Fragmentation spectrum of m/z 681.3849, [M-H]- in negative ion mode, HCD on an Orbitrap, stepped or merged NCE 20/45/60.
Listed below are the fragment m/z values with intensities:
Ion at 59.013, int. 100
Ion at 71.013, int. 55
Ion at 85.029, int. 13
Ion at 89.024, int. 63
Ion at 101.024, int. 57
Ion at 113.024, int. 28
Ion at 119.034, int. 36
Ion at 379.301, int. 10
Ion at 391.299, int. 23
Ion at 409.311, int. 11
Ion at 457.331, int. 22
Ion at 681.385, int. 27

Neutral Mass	682.3928
Precursor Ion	C36H57O12-
Fragments	101.024 C4H5O3-; 89.024 C3H5O3-; 59.013 C2H3O2-
Diagnostic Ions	113.024 = hexuronic-acid or hexose ring fragment, 59.013 = acetate or sugar cross-ring ion
Formula	C36H58O12
Rdbe	8
Class	Lipids and lipid-like molecules > Steroids and steroid derivatives
Groups	carboxylic acid, alcohol, glycoside
Smiles	C1(O)C(CO)OC(OC2C(O)CC3(C)C(CCC4(C)C3CC=C3C5CC(C)(C)CCC5(C(=O)O)C(O)CC34C)C2(CO)CO)C(O)C1O
